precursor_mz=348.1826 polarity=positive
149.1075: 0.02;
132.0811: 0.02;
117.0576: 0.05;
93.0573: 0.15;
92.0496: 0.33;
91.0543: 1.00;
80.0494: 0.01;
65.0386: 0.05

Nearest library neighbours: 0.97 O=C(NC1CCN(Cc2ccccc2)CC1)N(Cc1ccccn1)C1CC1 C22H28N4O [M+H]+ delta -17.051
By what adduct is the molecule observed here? [M+H]+
Neutral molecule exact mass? 347.1746
Which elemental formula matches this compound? C20H21N5O
Diagnostic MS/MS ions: 91.0543 = benzyl/tropylium
What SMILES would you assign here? O=C(Nc1ccn(Cc2ccccc2)n1)N(Cc1ccccn1)C1CC1
Instrument: Bruker timsTOF Pro 2
Collision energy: 60 eV
CCS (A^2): 186.4
